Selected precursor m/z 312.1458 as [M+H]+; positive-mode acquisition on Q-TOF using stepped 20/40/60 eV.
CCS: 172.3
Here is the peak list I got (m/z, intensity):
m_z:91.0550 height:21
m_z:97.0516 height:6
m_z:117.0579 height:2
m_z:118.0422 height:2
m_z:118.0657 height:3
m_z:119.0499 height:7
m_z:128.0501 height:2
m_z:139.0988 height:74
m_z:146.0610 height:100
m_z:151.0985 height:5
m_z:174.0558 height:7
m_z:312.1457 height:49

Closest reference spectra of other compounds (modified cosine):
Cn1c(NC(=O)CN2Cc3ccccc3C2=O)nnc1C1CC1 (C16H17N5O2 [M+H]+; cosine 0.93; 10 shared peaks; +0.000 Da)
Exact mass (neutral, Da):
311.1382
State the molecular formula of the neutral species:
C16H17N5O2
Motif-indicating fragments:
91.0550 = benzyl/tropylium
Does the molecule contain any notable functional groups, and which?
amide; lactam; benzene ring
Suggested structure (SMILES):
O=C(CN1Cc2ccccc2C1=O)Nc1nnc2n1CCCC2
